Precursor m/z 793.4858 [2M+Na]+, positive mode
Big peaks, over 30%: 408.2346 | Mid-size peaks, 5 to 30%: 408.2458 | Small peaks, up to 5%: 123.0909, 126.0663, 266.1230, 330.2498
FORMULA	C21H31N5O2
PRECURSOR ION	C42H62N10NaO4+
SMILES	CCC(C(=O)N1CC(OC)CC1c1nc(-c2cccnc2)c[nH]1)N(CC)CC
INSTRUMENT	Bruker timsTOF Pro 2
COLLISION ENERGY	40 eV
CCS	277.3
